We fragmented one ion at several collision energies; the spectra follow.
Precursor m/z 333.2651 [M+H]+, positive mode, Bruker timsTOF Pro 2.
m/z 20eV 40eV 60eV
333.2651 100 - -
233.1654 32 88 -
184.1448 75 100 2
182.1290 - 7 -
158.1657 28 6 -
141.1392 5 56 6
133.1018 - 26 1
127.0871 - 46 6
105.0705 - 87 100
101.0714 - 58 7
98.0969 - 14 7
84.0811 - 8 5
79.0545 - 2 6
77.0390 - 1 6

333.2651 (C19H33N4O+) dominates at low energy and 105.0705 (C8H9+) at high energy.
Formula	C19H32N4O
Smiles	Cc1cccc(C(C)CNC(=O)NC(C)CN2CCN(C)CC2)c1
